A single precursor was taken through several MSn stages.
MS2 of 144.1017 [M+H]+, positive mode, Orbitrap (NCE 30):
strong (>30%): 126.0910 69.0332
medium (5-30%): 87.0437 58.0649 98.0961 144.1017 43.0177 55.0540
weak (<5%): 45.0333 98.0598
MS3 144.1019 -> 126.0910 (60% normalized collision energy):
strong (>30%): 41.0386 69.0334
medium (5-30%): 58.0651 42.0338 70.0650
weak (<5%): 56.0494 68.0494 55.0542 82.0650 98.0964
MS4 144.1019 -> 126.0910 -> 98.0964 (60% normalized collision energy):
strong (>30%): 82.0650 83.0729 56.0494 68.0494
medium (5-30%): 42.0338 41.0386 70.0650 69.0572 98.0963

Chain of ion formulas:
C7H14NO2+ -(H2O)-> C7H12NO+ -(CO)-> C6H12N+
{"formula": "C7H13NO2", "smiles": "CCC1NCCC1C(=O)O"}
